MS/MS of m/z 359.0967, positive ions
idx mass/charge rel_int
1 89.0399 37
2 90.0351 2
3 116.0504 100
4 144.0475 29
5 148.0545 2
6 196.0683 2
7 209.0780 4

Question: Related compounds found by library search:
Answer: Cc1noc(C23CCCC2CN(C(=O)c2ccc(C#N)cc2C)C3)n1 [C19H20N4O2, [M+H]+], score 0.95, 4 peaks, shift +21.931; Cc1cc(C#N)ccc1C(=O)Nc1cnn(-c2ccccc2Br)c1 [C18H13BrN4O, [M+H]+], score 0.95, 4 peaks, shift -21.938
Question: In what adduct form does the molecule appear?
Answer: [M+H]+
Question: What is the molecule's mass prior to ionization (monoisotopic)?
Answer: 358.0884
Question: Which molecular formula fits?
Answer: C19H16ClFN2O2
Question: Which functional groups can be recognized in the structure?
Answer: amide; nitrile; benzene ring; morpholine; aryl fluoride; aryl chloride
Question: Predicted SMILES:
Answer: C(=O)(c1cccc(CC#N)c1)N1CCOC(c2ccc(F)c(Cl)c2)C1
Question: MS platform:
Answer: Bruker timsTOF Pro 2
Question: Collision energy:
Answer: 60 eV
Question: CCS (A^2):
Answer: 187.1
